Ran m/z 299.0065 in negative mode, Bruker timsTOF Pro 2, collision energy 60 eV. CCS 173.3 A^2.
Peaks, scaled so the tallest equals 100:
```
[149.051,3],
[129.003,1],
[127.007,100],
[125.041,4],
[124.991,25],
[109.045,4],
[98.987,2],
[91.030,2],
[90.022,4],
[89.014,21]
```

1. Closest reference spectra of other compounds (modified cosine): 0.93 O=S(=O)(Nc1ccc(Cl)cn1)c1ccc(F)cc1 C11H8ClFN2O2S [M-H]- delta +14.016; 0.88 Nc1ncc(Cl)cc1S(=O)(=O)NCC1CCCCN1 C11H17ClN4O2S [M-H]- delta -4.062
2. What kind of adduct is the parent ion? [M-H]-
3. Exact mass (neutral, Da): 300.0136
4. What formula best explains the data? C12H10ClFN2O2S
5. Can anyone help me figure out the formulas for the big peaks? 127.007 C5H4ClN2-, 124.991 C5H2ClN2-, 89.014 C5HN2-
6. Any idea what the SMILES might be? c1cc(S(=O)(=O)Nc2ccc(Cl)cn2)cc(C)c1F
